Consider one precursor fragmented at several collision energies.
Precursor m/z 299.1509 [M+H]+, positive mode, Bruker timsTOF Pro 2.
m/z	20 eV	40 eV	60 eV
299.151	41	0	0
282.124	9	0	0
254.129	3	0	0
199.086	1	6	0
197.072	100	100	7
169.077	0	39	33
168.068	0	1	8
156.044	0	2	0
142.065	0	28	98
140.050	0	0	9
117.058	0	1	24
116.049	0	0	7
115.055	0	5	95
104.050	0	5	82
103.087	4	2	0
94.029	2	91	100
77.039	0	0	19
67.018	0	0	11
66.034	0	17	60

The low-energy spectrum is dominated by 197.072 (C12H9N2O+), the high-energy spectrum by 94.029 (C5H4NO+).
{"formula": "C16H18N4O2", "smiles": "CCN(CC(N)=O)C(=O)c1cnc(-c2ccccc2)nc1C", "name": "2-[N-ethyl-1-(4-methyl-2-phenylpyrimidin-5-yl)formamido]acetamide"}
